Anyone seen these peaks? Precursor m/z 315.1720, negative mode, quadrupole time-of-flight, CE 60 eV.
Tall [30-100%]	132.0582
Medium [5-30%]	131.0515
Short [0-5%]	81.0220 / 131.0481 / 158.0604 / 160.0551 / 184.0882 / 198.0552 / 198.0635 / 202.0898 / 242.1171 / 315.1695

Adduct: [M-H]-
Neutral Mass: 316.1787
Formula: C18H24N2O3
Rdbe: 8
Smiles: COc1ccc(C(=O)NC2CCC(=O)NC2(C)C)cc1C1CC1
Name: 3-cyclopropyl-N-(2,2-dimethyl-6-oxopiperidin-3-yl)-4-methoxybenzamide
